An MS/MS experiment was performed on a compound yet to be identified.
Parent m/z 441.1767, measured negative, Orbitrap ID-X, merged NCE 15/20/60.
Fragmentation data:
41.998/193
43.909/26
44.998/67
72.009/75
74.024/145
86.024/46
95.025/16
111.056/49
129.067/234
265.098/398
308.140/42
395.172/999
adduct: [M+HCOO]-
formula: C21H24N4O4
groups: amide; urea; benzene ring; morpholine
smiles: Cc1ccc(C(=O)Nc2cccc(CNC(=O)N3CCOC(C(N)=O)C3)c2)cc1
